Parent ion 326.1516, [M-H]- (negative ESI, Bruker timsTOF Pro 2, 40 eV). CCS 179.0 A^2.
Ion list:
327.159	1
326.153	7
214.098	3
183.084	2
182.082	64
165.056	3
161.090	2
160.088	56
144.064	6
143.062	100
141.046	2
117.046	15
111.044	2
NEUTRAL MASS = 327.1583
PRECURSOR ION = C18H20N3O3-
FRAGMENTS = 182.082 C9H12NO3-; 160.088 C9H10N3-; 143.062 C9H7N2-
FORMULA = C18H21N3O3
RDBE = 10
GROUPS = carboxylic acid, amide, benzene ring, imidazole
SMILES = CC(NC(=O)C1CC2(CC(C(=O)O)C2)C1)c1nc2ccccc2[nH]1
